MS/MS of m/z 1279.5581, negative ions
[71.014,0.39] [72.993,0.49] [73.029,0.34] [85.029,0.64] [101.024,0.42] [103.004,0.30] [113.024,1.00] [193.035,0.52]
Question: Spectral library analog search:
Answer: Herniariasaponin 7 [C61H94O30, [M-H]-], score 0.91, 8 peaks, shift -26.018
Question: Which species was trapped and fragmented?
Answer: [M-H]-
Question: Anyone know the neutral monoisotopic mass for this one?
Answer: 1280.5673
Question: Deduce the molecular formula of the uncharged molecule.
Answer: C59H92O30
Question: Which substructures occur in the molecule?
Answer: carboxylic acid, ester, alcohol, glycoside
Question: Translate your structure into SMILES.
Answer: CC1OC(OC(=O)C23CCC4(C)C(=CCC5C6(C)CC(O)C(OC7OC(C(=O)O)C(O)C(O)C7O)C(C)(C(=O)O)C6CCC54C)C2CC(C)(C)CC3O)C(OC2OC(C)C(O)C(OC3OCC(O)(CO)C3OC3OC(CO)C(O)C(O)C3O)C2O)C(O)C1O
Question: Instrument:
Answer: Orbitrap ID-X
Question: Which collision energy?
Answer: stepped or merged NCE 20/30/45/60
